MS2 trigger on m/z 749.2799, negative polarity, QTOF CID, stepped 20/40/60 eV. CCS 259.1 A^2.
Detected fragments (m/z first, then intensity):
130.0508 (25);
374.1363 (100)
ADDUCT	[2M-H]-
FORMULA	C18H21N3O6
SMILES	COc1ccc(-c2noc(CCCC(=O)N3CCOC(C(=O)O)C3)n2)cc1
